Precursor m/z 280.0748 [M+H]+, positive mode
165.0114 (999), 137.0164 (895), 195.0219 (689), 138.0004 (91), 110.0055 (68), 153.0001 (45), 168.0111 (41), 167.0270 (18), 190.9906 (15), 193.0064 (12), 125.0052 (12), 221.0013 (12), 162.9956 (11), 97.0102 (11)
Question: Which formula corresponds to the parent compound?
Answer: C12H13N3O3S
Question: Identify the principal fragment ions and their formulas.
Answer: 195.0219 C8H7N2O2S+, 165.0114 C7H5N2OS+, 138.0004 C6H4NOS+, 137.0164 C6H5N2S+
Question: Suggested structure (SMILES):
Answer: CC(C)NC(=O)Nc1nc2cc3c(cc2s1)OCO3
Question: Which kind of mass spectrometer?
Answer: Orbitrap ID-X
Question: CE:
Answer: NCE 60
